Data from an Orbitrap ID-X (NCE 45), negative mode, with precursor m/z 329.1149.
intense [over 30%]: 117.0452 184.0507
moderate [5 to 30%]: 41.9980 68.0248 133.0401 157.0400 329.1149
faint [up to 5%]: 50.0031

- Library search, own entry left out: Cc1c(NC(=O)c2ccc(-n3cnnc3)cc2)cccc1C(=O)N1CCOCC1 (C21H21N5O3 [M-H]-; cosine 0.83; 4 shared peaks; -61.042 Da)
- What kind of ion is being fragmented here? [M-H]-
- Suggest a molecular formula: C18H14N6O
- Product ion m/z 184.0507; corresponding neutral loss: C8H7N3
- Substructure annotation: amide; benzene ring; imidazole
- Annotation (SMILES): O=C(Nc1ccc(-n2ccnc2)cc1)c1ccc(-n2cnnc2)cc1
